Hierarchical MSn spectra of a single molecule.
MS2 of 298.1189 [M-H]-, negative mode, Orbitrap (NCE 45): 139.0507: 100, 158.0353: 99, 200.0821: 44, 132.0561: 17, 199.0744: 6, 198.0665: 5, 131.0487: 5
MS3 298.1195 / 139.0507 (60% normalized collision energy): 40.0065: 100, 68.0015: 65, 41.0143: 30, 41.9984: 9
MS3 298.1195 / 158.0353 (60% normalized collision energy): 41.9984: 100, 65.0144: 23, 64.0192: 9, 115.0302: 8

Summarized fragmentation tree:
C16H16N3O3-, minus C10H9NO gives C6H7N2O2-
C16H16N3O3-, minus C8H12O2 gives C8H4N3O-
Which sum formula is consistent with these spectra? C16H17N3O3
Proposed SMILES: O=C(Nc1cccc(-c2noc(C3CCCO3)n2)c1)C1CC1
